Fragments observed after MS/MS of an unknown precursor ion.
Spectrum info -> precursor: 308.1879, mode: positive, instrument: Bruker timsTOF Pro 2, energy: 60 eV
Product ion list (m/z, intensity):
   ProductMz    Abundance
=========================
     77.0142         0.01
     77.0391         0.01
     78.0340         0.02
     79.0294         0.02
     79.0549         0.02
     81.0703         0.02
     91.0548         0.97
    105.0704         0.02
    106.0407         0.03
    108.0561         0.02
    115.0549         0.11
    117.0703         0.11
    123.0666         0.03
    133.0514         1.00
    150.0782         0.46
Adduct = [M+H]+
Formula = C18H21N5
Smiles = n1cc2c(NC3CCC(c4ccccc4)CC3)ncnc2n1C
Name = 1-methyl-N-(4-phenylcyclohexyl)-1H-pyrazolo[3,4-d]pyrimidin-4-amine
